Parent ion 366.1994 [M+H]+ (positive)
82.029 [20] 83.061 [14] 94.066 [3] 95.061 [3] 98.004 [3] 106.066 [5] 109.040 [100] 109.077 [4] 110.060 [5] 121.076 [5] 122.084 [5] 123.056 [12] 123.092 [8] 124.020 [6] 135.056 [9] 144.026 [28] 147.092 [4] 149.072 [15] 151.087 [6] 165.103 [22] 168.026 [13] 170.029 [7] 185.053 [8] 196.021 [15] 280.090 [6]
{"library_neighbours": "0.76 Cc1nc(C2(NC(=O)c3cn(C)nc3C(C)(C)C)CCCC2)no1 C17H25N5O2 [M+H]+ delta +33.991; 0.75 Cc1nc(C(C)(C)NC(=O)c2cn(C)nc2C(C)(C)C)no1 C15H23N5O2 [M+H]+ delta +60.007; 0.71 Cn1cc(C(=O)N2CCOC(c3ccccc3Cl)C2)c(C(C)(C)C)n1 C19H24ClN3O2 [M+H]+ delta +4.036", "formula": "C19H25F2N3O2", "fragments": "165.103 C9H13N2O+; 151.087 C8H11N2O+; 144.026 C6H4F2NO+; 124.020 C6H3FNO+; 121.076 C7H9N2+; 109.040 C5H5N2O+; 106.066 C7H8N+; 83.061 C4H7N2+", "smiles": "Cn1cc(C(=O)Nc2cc(F)c(OC(C)(C)C)c(F)c2)c(C(C)(C)C)n1", "name": "N-[4-(tert-butoxy)-3,5-difluorophenyl]-3-tert-butyl-1-methyl-1H-pyrazole-4-carboxamide", "instrument": "Bruker timsTOF Pro 2", "collision_energy": "60 eV", "ccs": "195.8"}
